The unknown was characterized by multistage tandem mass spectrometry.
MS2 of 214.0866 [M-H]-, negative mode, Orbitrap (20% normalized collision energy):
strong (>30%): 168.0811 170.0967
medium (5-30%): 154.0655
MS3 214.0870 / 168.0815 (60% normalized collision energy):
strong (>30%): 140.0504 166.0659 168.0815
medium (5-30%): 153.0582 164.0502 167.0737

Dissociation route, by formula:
C13H12NO2-, minus CH2O2 gives C12H10N-
FORMULA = C13H13NO2
SMILES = c1ccc(C#N)cc1C1(C(=O)O)CC1(C)C
